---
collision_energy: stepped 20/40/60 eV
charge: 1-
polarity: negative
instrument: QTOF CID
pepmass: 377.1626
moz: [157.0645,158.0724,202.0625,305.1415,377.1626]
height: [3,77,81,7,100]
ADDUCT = [M-H]-
FORMULA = C21H22N4O3
GROUPS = ester, amide, benzene ring
NAME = 1-[(1-phenylethyl)carbamoyl]ethyl 3-(5-methyl-1H-1,2,4-triazol-3-yl)benzoate
SMILES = Cc1nc(-c2cccc(C(=O)OC(C)C(=O)NC(C)c3ccccc3)c2)n[nH]1
